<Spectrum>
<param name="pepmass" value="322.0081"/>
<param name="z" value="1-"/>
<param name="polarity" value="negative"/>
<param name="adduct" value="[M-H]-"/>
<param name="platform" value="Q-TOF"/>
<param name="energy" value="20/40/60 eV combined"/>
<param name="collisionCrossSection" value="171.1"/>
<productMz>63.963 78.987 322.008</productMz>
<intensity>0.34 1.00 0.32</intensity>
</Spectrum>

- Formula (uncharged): C12H15Cl2NO3S
- Fragment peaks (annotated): 78.987 CH3O2S-; 63.963 O2S-
- Enter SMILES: CC(NC(=O)CCS(C)(=O)=O)c1cccc(Cl)c1Cl
